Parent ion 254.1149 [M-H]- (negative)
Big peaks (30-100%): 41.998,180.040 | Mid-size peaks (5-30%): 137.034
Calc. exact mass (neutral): 255.1219. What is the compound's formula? C11H17N3O4. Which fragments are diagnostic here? 41.998 = cyanate. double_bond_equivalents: 5. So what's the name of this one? Boc-His-OH. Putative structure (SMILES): CC(C)(C)OC(=O)NC(Cc1cnc[nH]1)C(=O)O. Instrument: Orbitrap ID-X. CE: merged NCE 20/30/60.
